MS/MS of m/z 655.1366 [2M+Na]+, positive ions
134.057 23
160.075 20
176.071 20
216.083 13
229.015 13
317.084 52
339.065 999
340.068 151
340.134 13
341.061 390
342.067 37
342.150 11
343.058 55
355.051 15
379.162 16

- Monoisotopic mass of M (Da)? 316.0745
- Give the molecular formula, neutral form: C14H18Cl2N2O2
- Write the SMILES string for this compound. CNCC1CCN(C(=O)COc2ccc(Cl)c(Cl)c2)C1
- Instrument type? Bruker timsTOF Pro 2
- Energy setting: 20/40/60 eV combined
- Collision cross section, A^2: 245.7
